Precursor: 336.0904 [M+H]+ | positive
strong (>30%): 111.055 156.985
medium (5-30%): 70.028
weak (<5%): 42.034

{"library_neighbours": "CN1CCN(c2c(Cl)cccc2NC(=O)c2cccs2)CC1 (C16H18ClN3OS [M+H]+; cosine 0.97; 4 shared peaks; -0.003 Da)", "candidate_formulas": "C9H23ClN3O4PS (-1.2 ppm), C16H15ClFN3O2 (-1.7 ppm), C9H14F5N5OS (-2.4 ppm), C11H18ClN5O3S (+3.7 ppm); 38 CHNOPSFCl formulas within 5 ppm", "formula": "C16H15ClFN3O2", "fragments": "156.985 C7H3ClFO+; 111.055 C5H7N2O+; 70.028 C3H4NO+", "groups": "amide; benzene ring; pyrrolidine; pyrimidine; aryl fluoride; aryl chloride", "smiles": "Cc1nccc(OC2CCN(C(=O)c3c(F)cccc3Cl)C2)n1", "instrument": "Orbitrap ID-X", "collision_energy": "NCE 60%"}
